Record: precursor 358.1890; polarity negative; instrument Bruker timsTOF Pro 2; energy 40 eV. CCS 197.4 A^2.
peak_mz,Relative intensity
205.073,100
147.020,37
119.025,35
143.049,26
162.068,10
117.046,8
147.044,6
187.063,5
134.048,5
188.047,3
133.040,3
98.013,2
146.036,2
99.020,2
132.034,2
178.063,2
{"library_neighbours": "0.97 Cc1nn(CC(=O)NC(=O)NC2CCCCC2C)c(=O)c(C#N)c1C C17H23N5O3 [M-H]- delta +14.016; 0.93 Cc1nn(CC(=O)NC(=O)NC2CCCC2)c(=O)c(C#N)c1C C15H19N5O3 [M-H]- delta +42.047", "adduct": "[M-H]-", "formula": "C18H25N5O3", "fragments": "205.073 C9H9N4O2-, 188.047 C9H6N3O2-, 187.063 C9H7N4O-, 162.068 C8H8N3O-, 119.025 C6H3N2O-, 117.046 C7H5N2-", "groups": "amide, imide, nitrile, urea", "smiles": "Cc1nn(CC(=O)NC(=O)NC2CCCC(C)C2C)c(=O)c(C#N)c1C"}
